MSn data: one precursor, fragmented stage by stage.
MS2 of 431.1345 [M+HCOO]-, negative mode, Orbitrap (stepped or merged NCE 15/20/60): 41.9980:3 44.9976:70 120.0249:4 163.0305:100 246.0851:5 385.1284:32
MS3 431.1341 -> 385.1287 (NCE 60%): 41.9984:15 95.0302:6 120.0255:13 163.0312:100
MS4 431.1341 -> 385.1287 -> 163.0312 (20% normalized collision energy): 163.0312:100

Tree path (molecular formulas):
C18H19F4N4O4- -(CH2O2)-> C17H17F4N4O2- -(C9H13F3N2O)-> C8H4FN2O-
Q: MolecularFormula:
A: C17H18F4N4O2
Q: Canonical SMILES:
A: O=C(NCC(F)(F)F)C1CCN(Cc2noc(-c3ccc(F)cc3)n2)CC1
Q: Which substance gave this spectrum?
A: 1-{[5-(4-fluorophenyl)-1,2,4-oxadiazol-3-yl]methyl}-N-(2,2,2-trifluoroethyl)piperidine-4-carboxamide
